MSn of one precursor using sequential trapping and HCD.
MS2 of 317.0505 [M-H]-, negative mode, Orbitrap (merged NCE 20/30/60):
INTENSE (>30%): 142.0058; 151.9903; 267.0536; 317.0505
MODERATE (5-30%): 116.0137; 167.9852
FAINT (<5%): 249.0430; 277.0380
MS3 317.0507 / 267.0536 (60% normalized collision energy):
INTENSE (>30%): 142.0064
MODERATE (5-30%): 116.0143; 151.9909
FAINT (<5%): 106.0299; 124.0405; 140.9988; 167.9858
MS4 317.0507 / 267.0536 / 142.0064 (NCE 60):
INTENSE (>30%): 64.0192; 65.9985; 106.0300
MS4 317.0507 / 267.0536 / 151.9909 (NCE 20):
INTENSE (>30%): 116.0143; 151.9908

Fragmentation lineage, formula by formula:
C13H12ClF2N2O3-, minus CF2 gives C12H12ClN2O3-, minus C6H7NO2 gives C6H5ClNO-
C13H12ClF2N2O3-, minus CF2 gives C12H12ClN2O3-, minus C5H9NO2 gives C7H3ClNO-
Determine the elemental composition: C13H13ClF2N2O3
Top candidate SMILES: O=C1CCCC(C(=O)Nc2ccc(Cl)cc2OC(F)F)N1
